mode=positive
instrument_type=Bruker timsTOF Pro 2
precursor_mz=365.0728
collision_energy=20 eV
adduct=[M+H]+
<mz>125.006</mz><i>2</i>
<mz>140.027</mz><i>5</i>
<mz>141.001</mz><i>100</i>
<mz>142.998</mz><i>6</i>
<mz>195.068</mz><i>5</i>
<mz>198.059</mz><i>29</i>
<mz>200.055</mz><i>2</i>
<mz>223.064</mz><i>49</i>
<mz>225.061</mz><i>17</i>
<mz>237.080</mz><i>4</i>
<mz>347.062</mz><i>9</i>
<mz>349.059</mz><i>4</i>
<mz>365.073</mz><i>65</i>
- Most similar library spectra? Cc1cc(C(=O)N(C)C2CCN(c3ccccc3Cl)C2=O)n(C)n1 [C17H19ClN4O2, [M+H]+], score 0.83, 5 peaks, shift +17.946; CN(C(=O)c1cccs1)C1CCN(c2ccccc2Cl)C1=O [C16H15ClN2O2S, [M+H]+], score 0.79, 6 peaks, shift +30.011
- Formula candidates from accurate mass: C11H12F3N6O3P (-1.5 ppm), C17H17ClN2O3S (+1.9 ppm), C8H22ClN6O2PS2 (-4.6 ppm), C17H20Cl2F2S (+6.7 ppm), C17H14ClFN2O4 (+8.0 ppm); 154 CHNOPSFCl formulas within 10 ppm
- So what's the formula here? C17H17ClN2O3S
- What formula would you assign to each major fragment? 347.062 C17H16ClN2O2S+, 223.064 C11H12ClN2O+, 198.059 C9H12NO2S+, 195.068 C10H12ClN2+, 141.001 C6H5O2S+
- Which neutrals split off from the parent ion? H2O (water) to 347.062
- What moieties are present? carboxylic acid, lactam, tertiary amine, benzene ring, thiophene, aryl chloride
- Report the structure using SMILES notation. c1cccc(N2CCC(N(C)Cc3csc(C(=O)O)c3)C2=O)c1Cl
- Compound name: 4-({[1-(2-chlorophenyl)-2-oxopyrrolidin-3-yl](methyl)amino}methyl)thiophene-2-carboxylic acid
